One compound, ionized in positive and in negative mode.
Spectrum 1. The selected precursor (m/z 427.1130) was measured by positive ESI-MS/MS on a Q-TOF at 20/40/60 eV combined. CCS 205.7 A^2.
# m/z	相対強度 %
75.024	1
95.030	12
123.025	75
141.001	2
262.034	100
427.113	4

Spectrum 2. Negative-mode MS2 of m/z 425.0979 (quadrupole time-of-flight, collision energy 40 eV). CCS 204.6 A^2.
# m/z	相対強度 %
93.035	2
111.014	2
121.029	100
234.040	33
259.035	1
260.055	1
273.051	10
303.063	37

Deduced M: 426.1057 from 427.1130 as [M+H]+, 426.1052 from 425.0979 as [M-H]-.
What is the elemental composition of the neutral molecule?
C22H19FN2O4S
List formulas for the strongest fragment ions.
from the [M-H]- precursor, 303.063 C15H12FN2O2S-, 273.051 C14H10FN2OS-, 234.040 C12H9FNOS-, 121.029 C7H5O2-
Proposed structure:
Cc1cc(NC(=O)c2cccc(F)c2)sc1C(=O)N1CCOc2cc(O)ccc2C1
